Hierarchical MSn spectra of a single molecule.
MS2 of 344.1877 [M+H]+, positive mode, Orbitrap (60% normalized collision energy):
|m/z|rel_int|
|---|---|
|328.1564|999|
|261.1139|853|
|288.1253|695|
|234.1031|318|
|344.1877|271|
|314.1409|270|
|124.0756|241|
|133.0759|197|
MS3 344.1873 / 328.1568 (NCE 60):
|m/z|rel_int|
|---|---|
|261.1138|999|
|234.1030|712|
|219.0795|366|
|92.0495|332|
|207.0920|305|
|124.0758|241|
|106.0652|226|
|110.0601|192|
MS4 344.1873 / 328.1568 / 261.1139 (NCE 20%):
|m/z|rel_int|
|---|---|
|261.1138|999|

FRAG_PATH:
C21H22N5+, minus CH4 gives C20H18N5+
Chemical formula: C21H21N5
Resolved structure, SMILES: Cc1cccc(-c2[nH]c(C(C)(C)C)nc2-c2ccc3nccnc3c2)n1
